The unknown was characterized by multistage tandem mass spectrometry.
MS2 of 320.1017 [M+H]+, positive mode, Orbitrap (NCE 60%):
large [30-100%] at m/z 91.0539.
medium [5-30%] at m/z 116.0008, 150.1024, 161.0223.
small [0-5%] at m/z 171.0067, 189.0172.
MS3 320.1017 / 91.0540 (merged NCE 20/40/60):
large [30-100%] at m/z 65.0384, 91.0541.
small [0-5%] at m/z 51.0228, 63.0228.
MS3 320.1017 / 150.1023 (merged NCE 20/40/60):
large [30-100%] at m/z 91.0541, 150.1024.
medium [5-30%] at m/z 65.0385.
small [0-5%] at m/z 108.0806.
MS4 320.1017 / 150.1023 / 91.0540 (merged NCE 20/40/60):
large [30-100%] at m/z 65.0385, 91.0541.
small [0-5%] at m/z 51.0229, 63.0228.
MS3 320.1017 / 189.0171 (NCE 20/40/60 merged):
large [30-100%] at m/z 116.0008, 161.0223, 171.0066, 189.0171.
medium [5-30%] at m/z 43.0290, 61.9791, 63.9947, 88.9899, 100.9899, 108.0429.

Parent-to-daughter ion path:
C13H15ClN7O+, minus C6H8ClN7O gives C7H7+
C13H15ClN7O+, minus C5H3ClN4O gives C8H12N3+, minus CH5N3 gives C7H7+
{"formula": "C13H14ClN7O", "class": "Pyrazines", "smiles": "NC(=NCc1ccccc1)NC(=O)c1nc(Cl)c(N)nc1N", "name": "Benzamil"}
